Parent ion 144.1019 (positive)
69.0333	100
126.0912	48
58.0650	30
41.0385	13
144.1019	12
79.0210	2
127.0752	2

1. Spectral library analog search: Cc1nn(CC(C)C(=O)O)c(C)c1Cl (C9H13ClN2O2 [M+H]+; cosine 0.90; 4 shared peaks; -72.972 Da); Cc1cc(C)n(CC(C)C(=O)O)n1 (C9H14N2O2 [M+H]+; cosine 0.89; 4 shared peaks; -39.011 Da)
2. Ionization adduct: [M+H]+
3. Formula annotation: C7H13NO2
4. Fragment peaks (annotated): 126.0912 C7H12NO+, 69.0333 C4H5O+, 58.0650 C3H8N+
5. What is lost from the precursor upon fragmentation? H2O (water) to 126.0912
6. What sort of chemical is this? Organic acids and derivatives > Carboxylic acids and derivatives > Carboxylic acid derivatives
7. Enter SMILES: C=C(C)C(=O)NCC(C)O
8. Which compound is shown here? N-(2-Hydroxypropyl)methacrylamide
9. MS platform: Orbitrap ID-X
10. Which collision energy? NCE 15
